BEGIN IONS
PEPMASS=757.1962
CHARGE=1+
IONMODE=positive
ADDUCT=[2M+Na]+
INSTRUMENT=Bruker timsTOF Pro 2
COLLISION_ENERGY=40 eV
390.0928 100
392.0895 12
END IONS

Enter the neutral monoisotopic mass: 367.1024
State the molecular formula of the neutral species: C16H21N3O3S2
Ion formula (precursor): C32H42N6NaO6S4+
